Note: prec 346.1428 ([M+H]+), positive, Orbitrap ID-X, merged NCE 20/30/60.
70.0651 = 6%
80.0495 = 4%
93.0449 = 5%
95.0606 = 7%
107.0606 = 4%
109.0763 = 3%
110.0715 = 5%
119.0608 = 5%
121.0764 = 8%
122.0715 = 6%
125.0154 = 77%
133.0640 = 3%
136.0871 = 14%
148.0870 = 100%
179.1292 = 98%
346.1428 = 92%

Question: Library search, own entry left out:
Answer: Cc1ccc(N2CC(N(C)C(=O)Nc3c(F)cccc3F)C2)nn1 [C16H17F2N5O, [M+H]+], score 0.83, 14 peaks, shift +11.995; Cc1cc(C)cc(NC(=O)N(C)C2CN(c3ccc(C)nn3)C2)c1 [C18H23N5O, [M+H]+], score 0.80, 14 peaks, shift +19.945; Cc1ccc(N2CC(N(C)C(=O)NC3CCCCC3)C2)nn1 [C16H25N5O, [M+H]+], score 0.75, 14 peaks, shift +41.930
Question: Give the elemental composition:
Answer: C17H20ClN5O
Question: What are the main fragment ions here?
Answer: 179.1292 C9H15N4+, 148.0870 C8H10N3+, 136.0871 C7H10N3+, 125.0154 C7H6Cl+, 121.0764 C7H9N2+
Question: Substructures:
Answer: urea, benzene ring, aryl chloride
Question: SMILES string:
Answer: Cc1ccc(N2CC(N(C)C(=O)NCc3ccc(Cl)cc3)C2)nn1
Question: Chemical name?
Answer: 1-[(4-chlorophenyl)methyl]-3-methyl-3-[1-(6-methylpyridazin-3-yl)azetidin-3-yl]urea
